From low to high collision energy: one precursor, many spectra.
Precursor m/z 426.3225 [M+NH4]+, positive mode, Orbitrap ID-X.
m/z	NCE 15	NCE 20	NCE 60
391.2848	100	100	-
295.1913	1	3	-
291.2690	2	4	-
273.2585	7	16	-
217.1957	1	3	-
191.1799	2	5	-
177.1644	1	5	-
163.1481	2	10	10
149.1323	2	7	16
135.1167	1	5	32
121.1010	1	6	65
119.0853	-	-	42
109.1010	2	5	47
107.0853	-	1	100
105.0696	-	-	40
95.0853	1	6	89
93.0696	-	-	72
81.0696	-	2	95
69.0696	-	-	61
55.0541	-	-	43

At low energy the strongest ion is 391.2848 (C24H39O4+), but at high energy 107.0853 (C8H11+) outgrows it.
- MS2 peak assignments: 391.2848 C24H39O4+; 273.2585 C20H33+; 163.1481 C12H19+; 149.1323 C11H17+; 135.1167 C10H15+; 121.1010 C9H13+; 119.0853 C9H11+; 109.1010 C8H13+
- Assigned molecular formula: C24H40O5
- SMILES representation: C=C1CCC2C(C)(C)C(O)CCC2(C)C1CCC(C)CCOC(=O)CCC(=O)O
